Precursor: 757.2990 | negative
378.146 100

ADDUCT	[2M-H]-
FORMULA	C21H21N3O4
PRECURSOR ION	C42H41N6O8-
FRAGMENTS	378.146 C21H20N3O4-
INSTRUMENT	Bruker timsTOF Pro 2
COLLISION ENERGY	20 eV
CCS	265.3
